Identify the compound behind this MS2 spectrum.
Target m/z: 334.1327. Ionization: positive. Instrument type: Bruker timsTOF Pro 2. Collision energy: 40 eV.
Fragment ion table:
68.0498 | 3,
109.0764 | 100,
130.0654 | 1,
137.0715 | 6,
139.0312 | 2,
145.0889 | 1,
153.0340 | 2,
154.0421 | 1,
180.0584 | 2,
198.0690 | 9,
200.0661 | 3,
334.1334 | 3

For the [M+H]+ case the neutral comes to 334.1327 - 1.0073 = 333.1254 Da.
Of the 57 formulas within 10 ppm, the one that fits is C17H20ClN3O2 (+3.1 ppm, RDBE 9).
Fragment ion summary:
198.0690 C10H13ClNO+, loss of C7H8N2O
137.0715 C7H9N2O+, loss of C10H12ClNO
109.0764 C6H9N2+, loss of C11H12ClNO2
Identified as 1-[(2R)-2-(4-chlorophenyl)morpholin-4-yl]-2-(3,5-dimethyl-1H-pyrazol-4-yl)ethan-1-one (C17H20ClN3O2); SMILES: Cc1n[nH]c(C)c1CC(=O)N1CCOC(c2ccc(Cl)cc2)C1
